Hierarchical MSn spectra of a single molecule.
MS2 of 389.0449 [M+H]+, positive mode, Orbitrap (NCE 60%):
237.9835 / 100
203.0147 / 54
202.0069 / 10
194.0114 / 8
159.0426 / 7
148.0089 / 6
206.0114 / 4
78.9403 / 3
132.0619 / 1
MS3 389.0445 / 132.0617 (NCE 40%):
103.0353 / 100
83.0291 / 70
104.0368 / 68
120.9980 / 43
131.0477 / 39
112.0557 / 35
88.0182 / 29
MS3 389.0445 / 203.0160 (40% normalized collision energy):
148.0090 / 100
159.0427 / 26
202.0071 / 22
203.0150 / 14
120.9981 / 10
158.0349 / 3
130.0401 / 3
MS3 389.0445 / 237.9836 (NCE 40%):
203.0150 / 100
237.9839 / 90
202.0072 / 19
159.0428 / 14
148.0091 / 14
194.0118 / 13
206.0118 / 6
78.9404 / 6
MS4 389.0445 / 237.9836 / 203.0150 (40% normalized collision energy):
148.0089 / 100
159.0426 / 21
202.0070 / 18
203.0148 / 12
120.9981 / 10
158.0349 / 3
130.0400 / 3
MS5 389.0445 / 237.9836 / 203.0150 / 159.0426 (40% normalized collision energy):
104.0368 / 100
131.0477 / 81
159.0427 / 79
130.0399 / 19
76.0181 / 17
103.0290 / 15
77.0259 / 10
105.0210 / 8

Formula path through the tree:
C15H13ClF3N4OS+, minus C9H5ClFN3OS gives C6H8F2N+
C15H13ClF3N4OS+, minus C6H8F3N gives C9H5ClN3OS+, minus Cl gives C9H5N3OS+, minus CS gives C8H5N3O+
Q: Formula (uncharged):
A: C15H12ClF3N4OS
Q: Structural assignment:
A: O=C(Nc1cnc(-c2ccc(Cl)s2)nc1)N1CC2CC2(C(F)(F)F)C1
